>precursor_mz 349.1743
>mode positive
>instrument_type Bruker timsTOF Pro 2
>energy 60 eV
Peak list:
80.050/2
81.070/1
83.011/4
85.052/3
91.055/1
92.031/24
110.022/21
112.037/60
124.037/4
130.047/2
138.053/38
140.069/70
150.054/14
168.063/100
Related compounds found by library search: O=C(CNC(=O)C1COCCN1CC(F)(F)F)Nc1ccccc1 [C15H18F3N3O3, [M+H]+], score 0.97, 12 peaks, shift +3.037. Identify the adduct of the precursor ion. [M+H]+. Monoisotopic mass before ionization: 348.1661. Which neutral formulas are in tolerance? C13H25ClN6O3 (-1.8 ppm), C16H23F3N2O3 (+2.7 ppm), C19H28N2S2 (-6.8 ppm), C14H23ClF2N6 (+8.5 ppm); 56 CHNOPSFCl formulas within 10 ppm. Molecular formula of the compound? C16H23F3N2O3. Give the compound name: N-{4-oxaspiro[bicyclo[3.2.0]heptane-6,1'-cyclobutan]-7-yl}-4-(2,2,2-trifluoroethyl)morpholine-3-carboxamide. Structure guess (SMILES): O=C(NC1C2CCOC2C12CCC2)C1COCCN1CC(F)(F)F.
